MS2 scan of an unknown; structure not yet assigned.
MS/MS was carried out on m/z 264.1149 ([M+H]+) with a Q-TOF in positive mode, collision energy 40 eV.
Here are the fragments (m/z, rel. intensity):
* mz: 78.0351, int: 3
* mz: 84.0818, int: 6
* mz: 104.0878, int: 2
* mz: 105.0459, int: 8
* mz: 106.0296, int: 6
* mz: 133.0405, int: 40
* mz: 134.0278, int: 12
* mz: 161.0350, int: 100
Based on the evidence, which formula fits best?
C13H14FN3O2
Can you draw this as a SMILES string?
c1c(-c2ccoc2)n[nH]c1C(=O)N1CCC(C)(F)C1
